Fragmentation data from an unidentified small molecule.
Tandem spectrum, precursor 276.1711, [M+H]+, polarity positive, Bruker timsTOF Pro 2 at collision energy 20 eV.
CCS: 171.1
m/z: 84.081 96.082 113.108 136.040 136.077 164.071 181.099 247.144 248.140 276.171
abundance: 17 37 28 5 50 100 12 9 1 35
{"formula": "C15H21N3O2", "rdbe": "7", "smiles": "CCOc1cccc(CC(=O)NC2CC3(C2)CC3N)n1"}
